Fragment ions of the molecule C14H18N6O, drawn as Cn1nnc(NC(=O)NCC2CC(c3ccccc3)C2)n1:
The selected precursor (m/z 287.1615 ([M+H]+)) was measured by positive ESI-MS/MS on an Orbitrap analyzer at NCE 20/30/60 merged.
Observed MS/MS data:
BIG PEAKS, >30%: m/z 91.054 100.061 143.067
MID-SIZE PEAKS, 5-30%: m/z 67.054 126.041 145.101 287.162
SMALL PEAKS, <5%: m/z 43.029 58.040 65.038 72.055 117.070
